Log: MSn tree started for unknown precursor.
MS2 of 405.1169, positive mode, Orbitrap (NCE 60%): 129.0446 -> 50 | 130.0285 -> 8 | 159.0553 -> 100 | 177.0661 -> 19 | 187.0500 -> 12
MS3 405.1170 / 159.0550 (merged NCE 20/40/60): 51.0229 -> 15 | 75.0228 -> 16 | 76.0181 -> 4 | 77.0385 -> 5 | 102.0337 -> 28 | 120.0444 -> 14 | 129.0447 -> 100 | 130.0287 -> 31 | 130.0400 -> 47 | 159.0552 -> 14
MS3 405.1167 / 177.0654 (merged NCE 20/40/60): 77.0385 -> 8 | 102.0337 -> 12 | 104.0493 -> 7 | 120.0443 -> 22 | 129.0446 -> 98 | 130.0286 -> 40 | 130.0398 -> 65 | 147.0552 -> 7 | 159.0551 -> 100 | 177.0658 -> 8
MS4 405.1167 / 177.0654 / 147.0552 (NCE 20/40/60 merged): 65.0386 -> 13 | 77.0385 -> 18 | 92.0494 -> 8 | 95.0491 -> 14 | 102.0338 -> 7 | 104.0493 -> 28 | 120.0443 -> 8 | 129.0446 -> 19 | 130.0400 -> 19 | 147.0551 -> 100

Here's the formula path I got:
C19H16F3N4O3+, minus C10H9F3N2O2 gives C9H7N2O+
C19H16F3N4O3+, minus C10H7F3N2O gives C9H9N2O2+, minus CH2O gives C8H7N2O+
{"adduct": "[M+H]+", "formula": "C19H15F3N4O3", "smiles": "O=C(Cn1cnc2ccccc2c1=O)N1CC(Oc2ccnc(C(F)(F)F)c2)C1"}
